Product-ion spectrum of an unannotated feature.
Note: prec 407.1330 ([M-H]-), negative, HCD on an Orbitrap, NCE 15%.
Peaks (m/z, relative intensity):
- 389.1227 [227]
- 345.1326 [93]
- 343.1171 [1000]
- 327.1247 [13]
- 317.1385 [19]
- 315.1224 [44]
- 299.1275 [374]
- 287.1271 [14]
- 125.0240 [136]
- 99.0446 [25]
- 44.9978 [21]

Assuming [M-H]-, subtracting the adduct gives 407.1330 + 1.0073 = 408.1403 Da for the neutral.
There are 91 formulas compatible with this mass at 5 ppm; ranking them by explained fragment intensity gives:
C20H24O9 -4.3 ppm, 99%
C15H25ClN4O7 -2.2 ppm, 88%
C14H25N4O8P -1.8 ppm, 37%
C19H27F3O2S2 -0.4 ppm, 33%
Record: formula C20H24O9; mass accuracy -4.3 ppm; RDBE 9; chosen by fragment support.
MS2 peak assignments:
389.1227 C20H21O8-, loss of water (H2O)
345.1326 C19H21O6-, loss of CH2O3
343.1171 C19H19O6-, loss of CH4O3
315.1224 C18H19O5-, loss of C2H4O4
299.1275 C18H19O4-, loss of C2H4O5
125.0240 C6H5O3-, loss of C14H18O6
Which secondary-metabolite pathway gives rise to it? Terpenoids > Triterpenoids > Quassinoids
State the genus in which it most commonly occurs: Eurycoma
What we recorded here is Eurycomanone, with formula C20H24O9 and SMILES C=C1C(O)C2(O)OCC34C(CC5C(C)=CC(=O)C(O)C5(C)C23)OC(=O)C(O)C14O.
